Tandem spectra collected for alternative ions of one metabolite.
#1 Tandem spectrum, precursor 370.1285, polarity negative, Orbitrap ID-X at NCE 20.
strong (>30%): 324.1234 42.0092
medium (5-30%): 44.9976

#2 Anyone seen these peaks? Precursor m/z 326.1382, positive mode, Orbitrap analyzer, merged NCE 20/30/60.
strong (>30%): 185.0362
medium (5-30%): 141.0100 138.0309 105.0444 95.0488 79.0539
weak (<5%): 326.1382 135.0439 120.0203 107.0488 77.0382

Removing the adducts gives 325.1303 from 370.1285 as [M+HCOO]-, 325.1309 from 326.1382 as [M+H]+.
1. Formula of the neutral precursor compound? C14H20ClN5O2
2. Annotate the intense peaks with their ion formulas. from the [M+HCOO]- precursor, 324.1234 C14H19ClN5O2-
3. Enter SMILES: CCCCn1nnnc1NCc1cc(Cl)c(OC)c(OC)c1
